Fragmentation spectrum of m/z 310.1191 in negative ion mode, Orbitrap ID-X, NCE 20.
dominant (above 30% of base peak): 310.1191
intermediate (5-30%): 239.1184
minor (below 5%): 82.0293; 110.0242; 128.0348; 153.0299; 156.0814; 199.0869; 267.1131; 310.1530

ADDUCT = [M-H]-
FORMULA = C17H17N3O3
FRAGMENTS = 239.1184 C15H15N2O-, 82.0293 C4H4NO-
GROUPS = amide; imide; benzene ring; pyridine
SMILES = C1CC(NC(=O)c2cc(C)nc3ccc(C)cc23)C(=O)NC1=O
